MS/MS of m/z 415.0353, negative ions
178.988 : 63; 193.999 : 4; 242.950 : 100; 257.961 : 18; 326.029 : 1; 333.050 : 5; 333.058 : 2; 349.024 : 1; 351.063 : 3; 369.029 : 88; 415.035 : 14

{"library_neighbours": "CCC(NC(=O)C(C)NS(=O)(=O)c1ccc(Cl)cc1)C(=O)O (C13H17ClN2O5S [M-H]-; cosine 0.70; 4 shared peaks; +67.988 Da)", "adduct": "[M+HCOO]-", "neutral_mass": "370.0366", "formula": "C13H14ClF3N2O3S", "precursor_ion": "C14H15ClF3N2O5S-", "fragments": "369.029 C13H13ClF3N2O3S-, 333.050 C13H15ClFN2O3S-, 257.961 C7H4ClF3NO2S-, 242.950 C7H3ClF3O2S-", "smiles": "NC(=O)C1CCN(S(=O)(=O)c2ccc(Cl)c(C(F)(F)F)c2)CC1", "instrument": "Bruker timsTOF Pro 2", "collision_energy": "stepped 20/40/60 eV", "ccs": "182.1"}
